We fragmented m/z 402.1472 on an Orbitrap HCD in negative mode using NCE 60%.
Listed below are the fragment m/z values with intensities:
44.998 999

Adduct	[M+HCOO]-
Formula	C19H20FN3O3
Class	Quinolines and derivatives / Quinoline carboxylic acids
Name	Danofloxacin
Smiles	CN1CC2CC1CN2c1cc2c(cc1F)c(=O)c(C(=O)O)cn2C1CC1
